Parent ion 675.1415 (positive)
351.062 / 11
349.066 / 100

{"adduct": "[2M+Na]+", "formula": "C14H18N2O3S2", "rdbe": "7", "instrument": "Bruker timsTOF Pro 2", "collision_energy": "20/40/60 eV combined", "ccs": "253.1"}
